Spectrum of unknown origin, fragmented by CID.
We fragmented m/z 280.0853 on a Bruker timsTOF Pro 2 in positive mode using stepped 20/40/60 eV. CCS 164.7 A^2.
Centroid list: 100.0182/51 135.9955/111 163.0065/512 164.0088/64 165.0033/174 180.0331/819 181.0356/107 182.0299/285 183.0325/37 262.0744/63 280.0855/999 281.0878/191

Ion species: [M+H]+
Which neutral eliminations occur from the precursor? H2O (water) to 262.0744
Give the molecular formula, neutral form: C13H14ClN3O2
Structure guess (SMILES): OC1CC(Nc2ccc3cc(Cl)cnc3n2)CC1O
